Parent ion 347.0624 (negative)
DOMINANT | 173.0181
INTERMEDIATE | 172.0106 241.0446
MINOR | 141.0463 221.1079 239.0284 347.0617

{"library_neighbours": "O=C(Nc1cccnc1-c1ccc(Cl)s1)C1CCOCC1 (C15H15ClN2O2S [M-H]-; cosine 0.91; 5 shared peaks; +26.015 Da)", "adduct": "[M-H]-", "neutral_mass": "348.0699", "candidate_formulas": "C17H17ClN2O2S (-0.7 ppm), C9H14FN8O2PS (+4.2 ppm), C8H18Cl2N6O5 (-5.4 ppm); 117 CHNOPSFCl formulas within 10 ppm", "formula": "C17H17ClN2O2S", "precursor_ion": "C17H16ClN2O2S-", "smiles": "c1(NC(=O)C2CCOC2C2CC2)cccnc1-c1ccc(Cl)s1", "instrument": "Bruker timsTOF Pro 2", "collision_energy": "40 eV", "ccs": "178.6"}
